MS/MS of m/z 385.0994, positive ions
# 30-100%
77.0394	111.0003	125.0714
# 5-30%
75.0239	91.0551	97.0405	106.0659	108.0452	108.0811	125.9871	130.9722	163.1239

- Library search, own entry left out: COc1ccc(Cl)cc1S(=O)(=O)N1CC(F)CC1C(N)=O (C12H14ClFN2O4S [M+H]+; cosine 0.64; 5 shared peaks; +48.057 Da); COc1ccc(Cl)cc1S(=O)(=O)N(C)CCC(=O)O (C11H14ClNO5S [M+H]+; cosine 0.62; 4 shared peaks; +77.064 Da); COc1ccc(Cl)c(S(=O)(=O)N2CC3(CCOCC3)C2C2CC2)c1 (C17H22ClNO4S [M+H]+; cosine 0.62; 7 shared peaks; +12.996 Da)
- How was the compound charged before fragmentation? [M+H]+
- Candidate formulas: C11H24F3N2O3PS2 (+0.8 ppm), C17H21ClN2O4S (+2.8 ppm), C15H14F6N2O3 (+3.3 ppm), C14H19ClF2N2O6 (+5.6 ppm), C12H21ClF4N2O3S (+6.2 ppm); 173 CHNOPSFCl formulas within 10 ppm
- Molecular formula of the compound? C17H21ClN2O4S
- Report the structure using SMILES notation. COc1ccc(Cl)cc1S(=O)(=O)Nc1onc(C2CCCCC2)c1C
- MS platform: Bruker timsTOF Pro 2
- Energy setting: 60 eV
- CCS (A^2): 193.1
